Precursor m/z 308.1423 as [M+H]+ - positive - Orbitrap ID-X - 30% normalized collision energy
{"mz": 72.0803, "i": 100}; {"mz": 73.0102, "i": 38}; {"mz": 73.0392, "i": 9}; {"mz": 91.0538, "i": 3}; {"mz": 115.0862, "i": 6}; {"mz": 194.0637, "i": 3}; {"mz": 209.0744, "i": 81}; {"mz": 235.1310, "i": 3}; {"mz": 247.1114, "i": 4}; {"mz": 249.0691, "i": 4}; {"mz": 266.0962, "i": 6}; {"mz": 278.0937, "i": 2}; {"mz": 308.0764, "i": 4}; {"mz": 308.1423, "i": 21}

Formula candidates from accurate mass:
C14H23ClFNO3 (-0.1 ppm), C15H21N3O2S (-1.4 ppm), C10H22ClN7S (+1.4 ppm), C8H21N9S2 (-3.6 ppm); 15 CHNOPSFCl formulas within 5 ppm
Chemical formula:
C15H21N3O2S
functional_groups:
ester; tertiary amine; aniline nitrogen; benzene ring
Can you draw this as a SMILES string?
CCCN1CNC(=S)N(c2ccc(C(=O)OCC)cc2)C1
